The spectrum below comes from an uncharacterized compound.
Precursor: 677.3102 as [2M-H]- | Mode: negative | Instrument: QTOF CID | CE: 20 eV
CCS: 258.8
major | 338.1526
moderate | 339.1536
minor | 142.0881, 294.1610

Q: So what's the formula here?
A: C19H21N3O3
Q: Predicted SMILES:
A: O=C(O)CC1CCCN(C(=O)Nc2ccnc(-c3ccccc3)c2)C1
